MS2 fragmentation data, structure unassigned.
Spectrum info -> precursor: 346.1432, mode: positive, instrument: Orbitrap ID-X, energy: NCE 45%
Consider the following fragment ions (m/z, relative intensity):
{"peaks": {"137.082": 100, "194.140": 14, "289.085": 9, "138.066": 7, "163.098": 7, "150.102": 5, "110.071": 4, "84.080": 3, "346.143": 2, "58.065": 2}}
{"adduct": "[M+H]+", "neutral_mass": "345.1356", "precursor_ion": "C17H21ClN5O+", "fragments": "289.085 C14H14ClN4O+, 194.140 C9H16N5+, 163.098 C8H11N4+, 150.102 C8H12N3+, 138.066 C6H8N3O+, 137.082 C6H9N4+, 110.071 C5H8N3+, 84.080 C5H10N+", "formula": "C17H20ClN5O", "rdbe": "10", "groups": "amide, tertiary amine, benzene ring, piperazine, pyrimidine, aryl chloride", "smiles": "CN1CCN(c2cc(NC(=O)Cc3ccc(Cl)cc3)ncn2)CC1"}
